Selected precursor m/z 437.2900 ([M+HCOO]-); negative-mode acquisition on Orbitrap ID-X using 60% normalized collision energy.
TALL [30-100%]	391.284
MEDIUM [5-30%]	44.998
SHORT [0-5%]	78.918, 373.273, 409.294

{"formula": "C24H40O4", "fragments": "391.284 C24H39O4-, 373.273 C24H37O3-, 44.998 CHO2-", "neutral_losses": "CH2O2 (formic acid from the adduct) to 391.284", "class": "Bile acids, alcohols and derivatives", "np_class": "Terpenoids > Steroids", "smiles": "CC(CCC(=O)O)C1CCC2C3C(O)CC4CC(O)CCC4(C)C3CCC12C", "reported_from": "Homo sapiens"}
